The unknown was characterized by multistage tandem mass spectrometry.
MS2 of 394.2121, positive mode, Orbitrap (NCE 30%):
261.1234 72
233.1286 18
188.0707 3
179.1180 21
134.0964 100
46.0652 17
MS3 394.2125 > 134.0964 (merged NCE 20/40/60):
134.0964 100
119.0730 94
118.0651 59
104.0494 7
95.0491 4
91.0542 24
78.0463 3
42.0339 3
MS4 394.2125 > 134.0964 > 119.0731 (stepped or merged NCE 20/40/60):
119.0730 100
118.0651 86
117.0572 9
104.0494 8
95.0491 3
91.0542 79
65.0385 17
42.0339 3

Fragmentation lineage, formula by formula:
C23H28N3O3+ -(C14H16N2O3)-> C9H12N+ -(CH3)-> C8H9N+
Ion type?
[M+H]+
What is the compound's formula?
C23H27N3O3
Resolved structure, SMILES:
c1cc(CC(=O)N(C)C)ccc1NC(=O)C1CC(=O)N(c2ccccc2CC)C1
